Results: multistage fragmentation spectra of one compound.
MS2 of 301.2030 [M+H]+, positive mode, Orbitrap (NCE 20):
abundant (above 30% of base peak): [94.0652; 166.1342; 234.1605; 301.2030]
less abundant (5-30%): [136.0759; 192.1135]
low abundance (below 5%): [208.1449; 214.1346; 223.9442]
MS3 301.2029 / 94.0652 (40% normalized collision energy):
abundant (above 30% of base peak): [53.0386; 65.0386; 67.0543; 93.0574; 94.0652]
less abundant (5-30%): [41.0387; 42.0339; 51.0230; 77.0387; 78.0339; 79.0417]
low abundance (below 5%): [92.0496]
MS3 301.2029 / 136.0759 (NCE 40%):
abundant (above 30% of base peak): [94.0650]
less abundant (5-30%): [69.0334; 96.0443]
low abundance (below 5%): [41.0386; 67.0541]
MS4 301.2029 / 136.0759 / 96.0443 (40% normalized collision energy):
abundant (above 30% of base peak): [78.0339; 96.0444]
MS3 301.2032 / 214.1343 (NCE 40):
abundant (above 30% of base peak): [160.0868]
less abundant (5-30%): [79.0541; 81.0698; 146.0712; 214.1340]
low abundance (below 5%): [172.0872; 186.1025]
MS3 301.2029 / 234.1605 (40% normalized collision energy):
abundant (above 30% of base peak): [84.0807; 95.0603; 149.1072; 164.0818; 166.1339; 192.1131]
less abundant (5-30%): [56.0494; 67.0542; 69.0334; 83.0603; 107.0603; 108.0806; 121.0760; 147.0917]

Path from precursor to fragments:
C17H25N4O+, minus C11H17N3O gives C6H8N+
C17H25N4O+, minus C9H15N3 gives C8H10NO+, minus C3H4 gives C5H6NO+
C17H25N4O+, minus C4H9NO gives C13H16N3+
C17H25N4O+, minus C4H5N gives C13H20N3O+
{"formula": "C17H24N4O", "smiles": "CC(CC(=O)N1CCC(c2ccnn2C)CC1)n1cccc1"}
